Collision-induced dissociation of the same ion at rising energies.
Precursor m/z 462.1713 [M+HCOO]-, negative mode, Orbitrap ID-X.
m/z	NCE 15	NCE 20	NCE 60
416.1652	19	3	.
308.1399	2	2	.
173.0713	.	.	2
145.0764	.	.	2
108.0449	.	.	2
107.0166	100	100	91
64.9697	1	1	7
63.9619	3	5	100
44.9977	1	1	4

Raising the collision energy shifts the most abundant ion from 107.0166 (C3H7O2S-) to 63.9619 (O2S-).
{"fragments": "416.1652 C21H26N3O4S-, 107.0166 C3H7O2S-, 63.9619 O2S-", "formula": "C21H27N3O4S", "smiles": "CCCS(=O)(=O)N1CCCc2cc(NC(=O)Nc3ccccc3OCC)ccc21"}
